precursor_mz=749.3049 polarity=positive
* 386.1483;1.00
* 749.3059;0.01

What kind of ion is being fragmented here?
[2M+Na]+
Exact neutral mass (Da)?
363.1583
Give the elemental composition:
C21H21N3O3
Which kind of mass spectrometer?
Bruker timsTOF Pro 2
CE:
20/40/60 eV combined
CCS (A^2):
275.6
